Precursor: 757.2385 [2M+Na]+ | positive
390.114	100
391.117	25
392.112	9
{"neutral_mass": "367.1242", "formula": "C21H21NO3S", "fragments": "390.114 C21H21NNaO3S+", "rdbe": "12", "instrument": "Bruker timsTOF Pro 2", "collision_energy": "40 eV", "ccs": "260.1"}
